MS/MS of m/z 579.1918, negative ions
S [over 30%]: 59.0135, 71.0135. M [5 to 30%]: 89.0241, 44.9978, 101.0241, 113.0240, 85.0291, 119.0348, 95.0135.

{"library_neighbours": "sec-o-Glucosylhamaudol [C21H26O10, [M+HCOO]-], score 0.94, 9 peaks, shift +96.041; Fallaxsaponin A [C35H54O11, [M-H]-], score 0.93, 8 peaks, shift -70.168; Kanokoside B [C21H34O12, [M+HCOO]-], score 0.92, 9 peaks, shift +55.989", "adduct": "[M+HCOO]-", "neutral_mass": "534.1949", "formula": "C23H34O14", "fragments": "119.0348 C4H7O4-, 113.0240 C5H5O3-, 101.0241 C4H5O3-, 89.0241 C3H5O3-, 85.0291 C4H5O2-, 71.0135 C3H3O2-, 59.0135 C2H3O2-, 44.9978 CHO2-", "diagnostic_ions": "113.0240 = hexuronic-acid or hexose ring fragment; 59.0135 = acetate or sugar cross-ring ion", "rdbe": "7", "groups": "alcohol; methoxy; glycoside; benzene ring", "smiles": "O1C(CO)C(O)C(O)C(O)C1Oc1c(OC)cc(C=CCOC2OC(CO)C(O)C(O)C2O)cc1OC", "name": "Isosyringinoside", "instrument": "Orbitrap ID-X", "collision_energy": "NCE 60"}
